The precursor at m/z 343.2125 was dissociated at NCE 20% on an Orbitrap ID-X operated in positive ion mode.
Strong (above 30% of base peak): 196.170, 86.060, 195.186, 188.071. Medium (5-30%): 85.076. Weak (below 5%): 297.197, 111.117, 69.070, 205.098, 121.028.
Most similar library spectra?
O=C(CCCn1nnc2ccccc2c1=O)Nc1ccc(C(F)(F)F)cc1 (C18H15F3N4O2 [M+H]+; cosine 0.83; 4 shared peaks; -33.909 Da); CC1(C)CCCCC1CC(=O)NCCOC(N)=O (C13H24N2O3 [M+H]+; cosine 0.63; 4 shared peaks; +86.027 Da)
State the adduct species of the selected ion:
[M+H]+
Candidate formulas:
C19H26N4O2 (-1.0 ppm), C11H28ClFN8O (-1.9 ppm), C12H26N10S (-3.0 ppm), C12H23FN10O (+3.5 ppm), C13H32Cl2N6 (-3.9 ppm); 18 CHNOPSFCl formulas within 5 ppm
Composition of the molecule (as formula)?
C19H26N4O2
Q: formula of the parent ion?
C19H27N4O2+
Lost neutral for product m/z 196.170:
C7H5N3O
Which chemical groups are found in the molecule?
amide, benzene ring
SMILES:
CC1CCCC(NC(=O)CCCn2nnc3ccccc3c2=O)C1C
